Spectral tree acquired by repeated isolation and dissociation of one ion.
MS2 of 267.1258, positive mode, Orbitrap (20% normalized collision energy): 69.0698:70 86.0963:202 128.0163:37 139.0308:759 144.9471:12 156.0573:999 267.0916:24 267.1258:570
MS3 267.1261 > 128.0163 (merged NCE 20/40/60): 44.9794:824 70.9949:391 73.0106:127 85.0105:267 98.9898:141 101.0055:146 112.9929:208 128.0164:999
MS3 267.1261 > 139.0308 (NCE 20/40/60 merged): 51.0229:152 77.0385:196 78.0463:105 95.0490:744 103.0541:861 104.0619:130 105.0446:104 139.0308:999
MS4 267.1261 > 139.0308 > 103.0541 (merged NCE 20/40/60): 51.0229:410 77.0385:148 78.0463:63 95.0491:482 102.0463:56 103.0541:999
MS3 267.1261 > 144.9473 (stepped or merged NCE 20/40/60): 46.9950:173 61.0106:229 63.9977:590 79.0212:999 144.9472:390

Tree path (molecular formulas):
C14H20ClN2O+ -(C6H12N2O)-> C8H8Cl+ -(ClH)-> C8H7+
Question: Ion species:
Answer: [M+H]+
Question: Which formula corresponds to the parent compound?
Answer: C14H19ClN2O
Question: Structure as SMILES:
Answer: O=C(NCCc1cccc(Cl)c1)NCC1CCC1
